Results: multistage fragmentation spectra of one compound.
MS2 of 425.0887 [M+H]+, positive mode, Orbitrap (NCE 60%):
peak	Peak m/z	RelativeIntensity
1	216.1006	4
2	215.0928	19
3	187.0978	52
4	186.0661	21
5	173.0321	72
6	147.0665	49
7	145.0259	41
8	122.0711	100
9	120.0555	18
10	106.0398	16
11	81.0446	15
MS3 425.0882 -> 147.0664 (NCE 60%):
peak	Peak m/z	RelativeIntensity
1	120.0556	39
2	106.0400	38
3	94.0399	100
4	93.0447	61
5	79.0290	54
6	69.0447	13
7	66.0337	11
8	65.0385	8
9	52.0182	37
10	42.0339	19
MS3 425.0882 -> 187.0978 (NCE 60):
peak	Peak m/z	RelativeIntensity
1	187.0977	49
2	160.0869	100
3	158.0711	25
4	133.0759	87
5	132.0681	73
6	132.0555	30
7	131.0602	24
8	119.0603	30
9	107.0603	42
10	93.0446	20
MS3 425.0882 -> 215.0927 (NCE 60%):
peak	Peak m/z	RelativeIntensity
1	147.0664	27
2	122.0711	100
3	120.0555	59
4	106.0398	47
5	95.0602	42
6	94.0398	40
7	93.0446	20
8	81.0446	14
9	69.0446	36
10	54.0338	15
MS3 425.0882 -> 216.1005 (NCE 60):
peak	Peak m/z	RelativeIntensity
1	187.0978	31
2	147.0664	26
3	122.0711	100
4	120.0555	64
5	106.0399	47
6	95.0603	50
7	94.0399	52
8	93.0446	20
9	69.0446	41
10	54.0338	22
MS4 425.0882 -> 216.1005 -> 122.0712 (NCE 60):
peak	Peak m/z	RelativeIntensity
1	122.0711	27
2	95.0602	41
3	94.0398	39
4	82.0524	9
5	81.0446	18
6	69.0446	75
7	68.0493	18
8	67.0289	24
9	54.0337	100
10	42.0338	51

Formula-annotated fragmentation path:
C18H16F3N4O3S+ -(C11H9F3O3S)-> C7H7N4+
C18H16F3N4O3S+ -(C8H5F3O3S)-> C10H11N4+
C18H16F3N4O3S+ -(C7H5F3O2S)-> C11H11N4O+
FORMULA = C18H15F3N4O3S
SMILES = O=S(=O)(NCCn1ccn2nc(-c3ccco3)cc12)c1ccc(C(F)(F)F)cc1
